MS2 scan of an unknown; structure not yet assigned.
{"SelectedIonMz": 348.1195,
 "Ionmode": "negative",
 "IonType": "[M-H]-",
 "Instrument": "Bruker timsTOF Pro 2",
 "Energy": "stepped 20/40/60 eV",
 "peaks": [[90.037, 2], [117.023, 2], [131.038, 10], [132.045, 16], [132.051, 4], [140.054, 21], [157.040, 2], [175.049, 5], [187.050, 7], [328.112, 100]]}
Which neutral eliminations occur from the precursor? FH (hydrogen fluoride) to 328.112. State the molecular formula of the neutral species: C17H20FN3O2S. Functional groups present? amide, benzene ring, thiazole, aryl fluoride. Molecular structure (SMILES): CC(=O)Nc1cc(C(=O)NCCc2csc(C(C)C)n2)ccc1F. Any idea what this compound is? 3-acetamido-4-fluoro-N-{2-[2-(propan-2-yl)-1,3-thiazol-4-yl]ethyl}benzamide.
